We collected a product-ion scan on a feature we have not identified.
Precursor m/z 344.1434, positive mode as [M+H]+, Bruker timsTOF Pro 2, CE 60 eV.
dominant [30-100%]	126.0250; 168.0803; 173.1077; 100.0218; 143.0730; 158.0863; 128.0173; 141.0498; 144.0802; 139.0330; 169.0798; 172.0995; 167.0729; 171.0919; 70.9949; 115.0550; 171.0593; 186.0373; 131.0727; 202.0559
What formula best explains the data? C18H21N3O2S. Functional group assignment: amide; methoxy; aniline nitrogen; benzene ring; thiazole; alkyne. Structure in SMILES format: c1sc(N(CCOC)C(C)=O)nc1CN(C)c1cccc(C#C)c1. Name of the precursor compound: N-(4-{[(3-ethynylphenyl)(methyl)amino]methyl}-1,3-thiazol-2-yl)-N-(2-methoxyethyl)acetamide.
